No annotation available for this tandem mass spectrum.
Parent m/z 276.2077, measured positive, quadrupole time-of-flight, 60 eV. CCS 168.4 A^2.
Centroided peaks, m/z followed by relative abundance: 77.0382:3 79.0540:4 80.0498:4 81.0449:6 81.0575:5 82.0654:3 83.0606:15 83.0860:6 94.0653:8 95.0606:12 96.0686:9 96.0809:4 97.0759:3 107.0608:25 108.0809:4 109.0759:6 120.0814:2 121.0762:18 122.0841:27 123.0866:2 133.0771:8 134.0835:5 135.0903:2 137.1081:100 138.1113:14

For [M+H]+ the neutral molecule weighs 276.2077 - 1.0073 = 275.2004.
10 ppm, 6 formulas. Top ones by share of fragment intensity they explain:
C16H25N3O +2.4 ppm, 94%
C14H30NO2P -3.6 ppm, 51%
C9H22FN9 +8.0 ppm, 75%
With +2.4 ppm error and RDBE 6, C16H25N3O fits the fragments better than the alternatives.
Candidate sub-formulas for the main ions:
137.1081 C8H13N2+, loss of C8H13NO
122.0841 C7H10N2+, loss of C9H16NO
121.0762 C7H9N2+, loss of C9H17NO
107.0608 C6H7N2+, loss of C10H19NO
96.0686 C5H8N2+, loss of C11H18NO
95.0606 C5H7N2+, loss of C11H19NO
83.0606 C4H7N2+, loss of C12H19NO
Proposed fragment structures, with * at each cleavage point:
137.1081 *C(c1nccn1C)C(*)(C)C
96.0686 *C(*)c1nccn1C
95.0606 *C(*)c1nccn1C
83.0606 *c1nccn1C
This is 2-cyclopentyl-1-[3,3-dimethyl-2-(1-methyl-1H-imidazol-2-yl)azetidin-1-yl]ethan-1-one (C16H25N3O): Cn1ccnc1C1N(C(=O)CC2CCCC2)CC1(C)C
Without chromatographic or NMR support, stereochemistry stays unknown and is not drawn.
